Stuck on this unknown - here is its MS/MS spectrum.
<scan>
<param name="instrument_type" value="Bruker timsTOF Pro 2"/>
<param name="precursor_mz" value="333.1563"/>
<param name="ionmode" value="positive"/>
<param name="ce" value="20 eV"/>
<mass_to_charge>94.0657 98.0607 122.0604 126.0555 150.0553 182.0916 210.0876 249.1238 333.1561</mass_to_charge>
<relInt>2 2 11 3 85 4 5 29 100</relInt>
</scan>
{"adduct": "[M+H]+", "formula": "C16H20N4O4", "smiles": "Cc1noc(C2C(C)OCCN2C(=O)c2oc(C3CC3)nc2C)n1", "name": "(2R,3S)-4-(2-cyclopropyl-4-methyl-1,3-oxazole-5-carbonyl)-2-methyl-3-(3-methyl-1,2,4-oxadiazol-5-yl)morpholine"}
